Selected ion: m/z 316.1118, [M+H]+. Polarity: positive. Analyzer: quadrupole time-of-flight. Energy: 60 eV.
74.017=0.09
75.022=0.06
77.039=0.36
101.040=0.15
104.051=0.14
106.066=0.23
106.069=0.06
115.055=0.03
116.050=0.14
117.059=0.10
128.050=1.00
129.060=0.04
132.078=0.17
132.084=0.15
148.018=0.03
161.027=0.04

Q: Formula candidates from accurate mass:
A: C16H17N3O2S (+1.2 ppm), C8H21N5O4S2 (+3.3 ppm), C10H20Cl2FN5O (+5.2 ppm), C12H17N3O7 (-6.7 ppm), C11H23FNO4PS (-7.7 ppm); 47 CHNOPSFCl formulas within 10 ppm
Q: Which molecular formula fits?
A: C16H17N3O2S
Q: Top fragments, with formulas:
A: 128.050 C9H6N+; 106.066 C7H8N+; 77.039 C6H5+
Q: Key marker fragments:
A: 77.039 = phenyl
Q: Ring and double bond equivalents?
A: 10
Q: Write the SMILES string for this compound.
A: c1ccc2cccnc2c1S(=O)(=O)N(C)C(C)(C#N)C1CC1
